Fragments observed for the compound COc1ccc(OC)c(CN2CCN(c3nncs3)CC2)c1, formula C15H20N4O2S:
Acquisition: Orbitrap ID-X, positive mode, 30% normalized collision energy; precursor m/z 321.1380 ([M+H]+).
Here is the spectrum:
30-100%: m/z 151.075 [C9H11O2+]
5-30%: m/z 123.080 [C8H11O+] 121.065 [C8H9O+]
0-5%: m/z 139.075 [C8H11O2+]
